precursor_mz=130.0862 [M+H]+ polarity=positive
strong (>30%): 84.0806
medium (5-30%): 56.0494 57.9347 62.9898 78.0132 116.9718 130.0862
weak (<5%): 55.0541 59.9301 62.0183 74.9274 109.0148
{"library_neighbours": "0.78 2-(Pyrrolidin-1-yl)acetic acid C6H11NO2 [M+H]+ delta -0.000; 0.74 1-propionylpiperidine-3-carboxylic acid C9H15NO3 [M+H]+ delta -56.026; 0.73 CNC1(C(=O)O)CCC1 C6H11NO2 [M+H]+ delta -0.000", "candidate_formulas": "C6H11NO2 (-0.4 ppm)", "formula": "C6H11NO2", "class": "Organic acids and derivatives > Carboxylic acids and derivatives > Amino acids, peptides, and analogues", "smiles": "O=C(O)C1CCCCN1", "name": "L-pipecolate", "instrument": "Orbitrap ID-X", "collision_energy": "stepped or merged NCE 20/30/60"}
